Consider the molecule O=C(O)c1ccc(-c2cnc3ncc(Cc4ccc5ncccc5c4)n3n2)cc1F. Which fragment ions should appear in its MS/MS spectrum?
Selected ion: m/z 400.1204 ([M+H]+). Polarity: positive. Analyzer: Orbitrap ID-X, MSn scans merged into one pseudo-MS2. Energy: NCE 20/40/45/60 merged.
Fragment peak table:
400.1202;100|235.0977;10|208.0868;78|181.0759;73|169.0760;39|168.0682;11|167.0729;47|166.0651;40|154.0650;40|143.0728;63|142.0650;25|140.0494;14|139.0541;23|129.0572;14|127.0541;12|115.0541;16
